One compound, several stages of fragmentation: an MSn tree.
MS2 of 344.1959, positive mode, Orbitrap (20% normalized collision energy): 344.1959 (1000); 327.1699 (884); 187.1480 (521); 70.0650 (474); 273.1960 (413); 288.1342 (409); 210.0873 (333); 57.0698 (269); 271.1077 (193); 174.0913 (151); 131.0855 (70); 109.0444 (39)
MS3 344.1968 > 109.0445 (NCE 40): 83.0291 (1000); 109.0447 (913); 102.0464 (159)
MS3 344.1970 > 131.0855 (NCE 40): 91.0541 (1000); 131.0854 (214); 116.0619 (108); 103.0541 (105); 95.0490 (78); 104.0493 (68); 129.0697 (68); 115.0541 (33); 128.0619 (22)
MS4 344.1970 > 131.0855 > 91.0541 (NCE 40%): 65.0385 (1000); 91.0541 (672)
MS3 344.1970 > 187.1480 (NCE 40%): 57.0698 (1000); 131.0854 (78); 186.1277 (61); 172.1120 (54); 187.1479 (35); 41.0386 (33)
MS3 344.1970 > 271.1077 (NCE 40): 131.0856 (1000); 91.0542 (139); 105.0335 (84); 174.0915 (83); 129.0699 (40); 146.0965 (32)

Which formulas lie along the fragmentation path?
C19H26N3O3+ -(C9H15N3O3)-> C10H11+ -(C3H4)-> C7H7+
C19H26N3O3+ -(C5H7N3O3)-> C14H19+
C19H26N3O3+ -(C4H11N)-> C15H15N2O3+
1. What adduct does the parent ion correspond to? [M+H]+
2. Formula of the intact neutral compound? C19H25N3O3
3. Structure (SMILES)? CC(C)(C)c1ccc(C2CCCN2C(=O)CC2NC(=O)NC2=O)cc1
